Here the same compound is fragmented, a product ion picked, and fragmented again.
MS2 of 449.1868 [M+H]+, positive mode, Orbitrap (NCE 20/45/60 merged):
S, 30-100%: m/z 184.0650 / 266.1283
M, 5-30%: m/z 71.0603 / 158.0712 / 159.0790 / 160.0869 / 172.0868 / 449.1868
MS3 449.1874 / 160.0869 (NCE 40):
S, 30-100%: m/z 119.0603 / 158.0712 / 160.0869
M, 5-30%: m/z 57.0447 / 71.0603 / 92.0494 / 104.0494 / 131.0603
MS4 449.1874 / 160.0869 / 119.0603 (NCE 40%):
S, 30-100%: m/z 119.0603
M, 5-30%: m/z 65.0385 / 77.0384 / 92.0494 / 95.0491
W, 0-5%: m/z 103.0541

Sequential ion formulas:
C22H25N8OS+, minus C13H15N5OS gives C9H10N3+, minus C2H3N gives C7H7N2+
Write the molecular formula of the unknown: C22H24N8OS. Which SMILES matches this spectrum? C(Sc1nnc(CCc2ccccc2O)n1-c1ccccc1)c1nc(N)nc(N(C)C)n1.
